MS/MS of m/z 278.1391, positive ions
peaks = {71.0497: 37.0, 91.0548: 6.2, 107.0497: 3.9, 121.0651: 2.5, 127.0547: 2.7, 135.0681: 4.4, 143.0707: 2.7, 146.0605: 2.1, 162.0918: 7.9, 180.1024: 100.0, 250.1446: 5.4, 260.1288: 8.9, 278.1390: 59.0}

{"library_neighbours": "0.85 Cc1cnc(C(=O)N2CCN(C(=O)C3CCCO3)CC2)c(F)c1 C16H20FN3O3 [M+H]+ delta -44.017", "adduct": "[M+H]+", "candidate_formulas": "C15H19NO4 (+1.5 ppm), C10H19F4NO3 (+6.2 ppm), C16H20FNS (+6.4 ppm), C8H16FN7O3 (+7.1 ppm); 15 CHNOPSFCl formulas within 10 ppm", "formula": "C15H19NO4", "fragments": "260.1288 C15H18NO3+, 180.1024 C10H14NO2+, 71.0497 C4H7O+", "rdbe": "7", "smiles": "C1CCC(C(=O)N2CCOC(c3cccc(O)c3)C2)O1", "instrument": "Bruker timsTOF Pro 2", "collision_energy": "20/40/60 eV combined", "ccs": "165.8"}
